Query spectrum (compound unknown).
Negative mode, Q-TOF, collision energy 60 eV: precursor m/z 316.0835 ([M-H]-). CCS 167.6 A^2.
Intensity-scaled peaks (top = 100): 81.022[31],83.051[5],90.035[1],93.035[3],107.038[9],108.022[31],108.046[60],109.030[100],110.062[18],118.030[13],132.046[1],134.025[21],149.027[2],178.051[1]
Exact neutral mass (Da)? 317.0899
Which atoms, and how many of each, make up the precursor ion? C16H14NO6-
Write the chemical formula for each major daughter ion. 134.025 C7H4NO2-, 109.030 C6H5O2-, 108.046 C6H6NO-, 108.022 C6H4O2-, 81.022 C4H3NO-
Write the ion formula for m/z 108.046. C6H6NO-
Anyone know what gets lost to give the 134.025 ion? C9H10O4
Top-ranked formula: C16H15NO6
Total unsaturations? 10
Substructures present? carboxylic acid, amide, benzene ring, furan
Elucidated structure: Cc1oc(CNC(=O)C2COc3ccccc3O2)cc1C(=O)O
Identify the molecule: 5-{[(2,3-dihydro-1,4-benzodioxin-2-yl)formamido]methyl}-2-methylfuran-3-carboxylic acid
